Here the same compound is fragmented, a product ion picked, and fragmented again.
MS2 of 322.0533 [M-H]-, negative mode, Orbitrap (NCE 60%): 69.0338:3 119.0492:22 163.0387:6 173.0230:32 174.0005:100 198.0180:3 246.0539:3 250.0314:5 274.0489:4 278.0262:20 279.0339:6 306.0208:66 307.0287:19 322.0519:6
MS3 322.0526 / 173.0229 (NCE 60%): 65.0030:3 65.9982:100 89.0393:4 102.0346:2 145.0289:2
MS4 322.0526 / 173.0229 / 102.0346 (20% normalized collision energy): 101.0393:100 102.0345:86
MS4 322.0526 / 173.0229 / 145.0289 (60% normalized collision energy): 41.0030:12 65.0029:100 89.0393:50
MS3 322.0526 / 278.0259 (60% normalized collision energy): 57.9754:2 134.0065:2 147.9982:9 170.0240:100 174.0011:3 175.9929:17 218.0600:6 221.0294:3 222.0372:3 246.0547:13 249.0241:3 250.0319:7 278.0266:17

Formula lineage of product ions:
C18H12NO3S-, minus C2H4O gives C16H8NO2S-
Q: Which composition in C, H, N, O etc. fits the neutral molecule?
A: C18H13NO3S
Q: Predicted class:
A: Organoheterocyclic compounds > Benzopyrans > 1-benzopyrans
Q: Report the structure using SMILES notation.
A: c1oc2cc(O)c(CC)cc2c(=O)c1-c1nc2ccccc2s1
